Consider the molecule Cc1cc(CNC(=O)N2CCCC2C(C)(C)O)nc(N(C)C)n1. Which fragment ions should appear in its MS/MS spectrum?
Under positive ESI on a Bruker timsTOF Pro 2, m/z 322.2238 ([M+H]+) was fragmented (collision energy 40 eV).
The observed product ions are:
110.097[2%] | 112.112[14%] | 138.092[7%] | 150.103[49%] | 193.109[100%]
Ion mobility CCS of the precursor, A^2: 179.5
